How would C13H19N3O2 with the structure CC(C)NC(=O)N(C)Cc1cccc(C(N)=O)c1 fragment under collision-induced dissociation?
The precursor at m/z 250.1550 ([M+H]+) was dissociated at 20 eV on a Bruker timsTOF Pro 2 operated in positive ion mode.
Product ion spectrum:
119.0500:8 134.0605:100 135.0445:3 148.0759:5 174.0554:10 191.0813:4 233.1289:62
